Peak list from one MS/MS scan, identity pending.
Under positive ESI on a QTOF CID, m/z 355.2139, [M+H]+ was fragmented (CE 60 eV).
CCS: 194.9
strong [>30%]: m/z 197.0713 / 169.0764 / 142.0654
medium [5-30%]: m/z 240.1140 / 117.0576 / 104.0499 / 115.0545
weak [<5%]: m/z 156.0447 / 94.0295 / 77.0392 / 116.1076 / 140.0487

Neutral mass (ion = [M+H]+): 355.2139 - 1.0073 = 354.2066 Da.
Tolerance 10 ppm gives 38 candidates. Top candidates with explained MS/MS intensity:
C20H26N4O2 +3.0 ppm, 98%
C10H24F2N10O2 +4.1 ppm, 69%
C25H26N2 -8.4 ppm, 54%
Fragment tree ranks C20H26N4O2 first (+3.0 ppm, RDBE 10).
Top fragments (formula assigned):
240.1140 C14H14N3O+, loss of C6H13NO
197.0713 C12H9N2O+, loss of C8H18N2O
169.0764 C11H9N2+, loss of C9H18N2O2
Matched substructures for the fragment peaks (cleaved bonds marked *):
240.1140 *CCNC(=O)c1cnc(-c2ccccc2)nc1C
197.0713 *C(=O)c1cnc(-c2ccccc2)nc1C
169.0764 *c1cnc(-c2ccccc2)nc1C
The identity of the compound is Cc1nc(-c2ccccc2)ncc1C(=O)NCCN1CCOC(C)(C)C1, formula C20H26N4O2.
